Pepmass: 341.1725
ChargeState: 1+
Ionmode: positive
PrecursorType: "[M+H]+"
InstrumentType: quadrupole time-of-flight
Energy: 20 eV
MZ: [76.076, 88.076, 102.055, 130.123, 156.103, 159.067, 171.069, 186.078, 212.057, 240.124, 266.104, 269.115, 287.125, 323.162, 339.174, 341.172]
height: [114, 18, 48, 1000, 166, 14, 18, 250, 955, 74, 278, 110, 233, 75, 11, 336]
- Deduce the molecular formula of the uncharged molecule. C17H20N6O2
- Which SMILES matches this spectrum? N#Cc1cccnc1-n1cc(NC(=O)N(CCCO)C2CCC2)cn1
- Chemical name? 1-[1-(3-cyanopyridin-2-yl)-1H-pyrazol-4-yl]-3-cyclobutyl-3-(3-hydroxypropyl)urea
